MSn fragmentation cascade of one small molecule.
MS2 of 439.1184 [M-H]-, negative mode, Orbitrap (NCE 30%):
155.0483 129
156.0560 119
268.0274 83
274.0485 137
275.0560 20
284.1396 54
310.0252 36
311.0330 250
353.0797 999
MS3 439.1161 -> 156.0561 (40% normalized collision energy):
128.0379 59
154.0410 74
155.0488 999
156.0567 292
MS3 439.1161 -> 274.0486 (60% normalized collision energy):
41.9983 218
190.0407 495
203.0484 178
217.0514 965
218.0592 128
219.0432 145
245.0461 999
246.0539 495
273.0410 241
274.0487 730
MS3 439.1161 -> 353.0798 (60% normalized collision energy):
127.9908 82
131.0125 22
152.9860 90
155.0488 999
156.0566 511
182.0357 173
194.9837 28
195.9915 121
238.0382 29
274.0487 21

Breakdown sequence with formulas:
C22H20ClN4O4- -(C13H14ClNO4)-> C9H6N3-
C22H20ClN4O4- -(C7H14ClO2)-> C15H6N4O2-
C22H20ClN4O4- -(C4H6O2)-> C18H14ClN4O2-
Question: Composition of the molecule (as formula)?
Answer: C22H21ClN4O4
Question: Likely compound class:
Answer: Organoheterocyclic compounds > Indoles and derivatives > N-alkylindoles
Question: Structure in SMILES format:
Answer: c1cn(CCCC(=O)O)c2cccc(-c3noc(-c4cnc(OC(C)C)c(Cl)c4)n3)c12
